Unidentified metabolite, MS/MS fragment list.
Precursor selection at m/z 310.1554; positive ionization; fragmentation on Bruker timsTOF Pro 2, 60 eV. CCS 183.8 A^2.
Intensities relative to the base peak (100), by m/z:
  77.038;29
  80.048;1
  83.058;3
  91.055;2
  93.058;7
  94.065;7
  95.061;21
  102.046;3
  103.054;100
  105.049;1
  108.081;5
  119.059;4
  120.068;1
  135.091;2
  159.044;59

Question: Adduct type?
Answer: [M+H]+
Question: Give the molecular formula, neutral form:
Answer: C18H19N3O2
Question: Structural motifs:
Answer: amide, benzene ring, pyrrolidine, furan, pyrazole
Question: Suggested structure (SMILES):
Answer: Cc1ccc2oc(C(=O)N3CCCC3c3cnn(C)c3)cc2c1
